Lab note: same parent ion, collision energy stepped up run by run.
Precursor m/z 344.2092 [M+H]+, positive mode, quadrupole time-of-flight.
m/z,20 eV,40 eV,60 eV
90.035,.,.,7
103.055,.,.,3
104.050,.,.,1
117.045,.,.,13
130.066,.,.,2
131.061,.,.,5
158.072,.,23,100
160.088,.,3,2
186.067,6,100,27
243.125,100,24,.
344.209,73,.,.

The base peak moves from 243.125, C13H15N4O+, at the lowest energy to 158.072, C9H8N3+, at the highest.
Fragments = 243.125 C13H15N4O+, 186.067 C10H8N3O+, 158.072 C9H8N3+
Formula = C18H25N5O2
Smiles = Cc1nc(-c2cccc(C(=O)NCC(C)N3CCOCC3C)c2)n[nH]1
